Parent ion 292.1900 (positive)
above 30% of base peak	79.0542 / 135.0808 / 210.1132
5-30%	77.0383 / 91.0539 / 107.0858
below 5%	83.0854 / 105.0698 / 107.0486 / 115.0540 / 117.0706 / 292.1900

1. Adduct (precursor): [M+H]+
2. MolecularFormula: C17H25NO3
3. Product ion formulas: 210.1132 C11H16NO3+, 135.0808 C9H11O+, 79.0542 C6H7+
4. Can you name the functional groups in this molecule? ester, amide
5. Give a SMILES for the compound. O=C(CNC(=O)C1C2C3CCC(C3)C12)OC1CCCCC1
6. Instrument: Bruker timsTOF Pro 2
7. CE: 20/40/60 eV combined
8. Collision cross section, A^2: 180.0
